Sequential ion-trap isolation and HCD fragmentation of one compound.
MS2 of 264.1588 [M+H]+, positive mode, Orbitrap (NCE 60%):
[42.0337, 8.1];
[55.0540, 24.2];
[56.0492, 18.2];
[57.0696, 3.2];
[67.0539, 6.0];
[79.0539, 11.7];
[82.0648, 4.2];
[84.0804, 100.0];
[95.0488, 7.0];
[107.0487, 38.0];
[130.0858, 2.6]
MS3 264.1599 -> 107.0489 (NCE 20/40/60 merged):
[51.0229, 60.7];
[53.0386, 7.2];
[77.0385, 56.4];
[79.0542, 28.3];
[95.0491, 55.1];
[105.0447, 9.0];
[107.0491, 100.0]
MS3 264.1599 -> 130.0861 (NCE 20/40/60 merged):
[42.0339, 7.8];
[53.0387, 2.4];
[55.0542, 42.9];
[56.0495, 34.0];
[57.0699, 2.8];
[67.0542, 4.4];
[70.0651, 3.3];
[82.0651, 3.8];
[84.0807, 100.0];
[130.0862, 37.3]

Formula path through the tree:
C15H22NO3+ -(C8H15NO2)-> C7H7O+
C15H22NO3+ -(C9H10O)-> C6H12NO2+
Candidate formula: C15H21NO3. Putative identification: ethyl 2-(2,2-dimethyl-2,3,4,5-tetrahydro-1,4-benzoxazepin-4-yl)acetate. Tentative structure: CC1(C)CN(CC(=O)OCC)Cc2ccccc2O1.
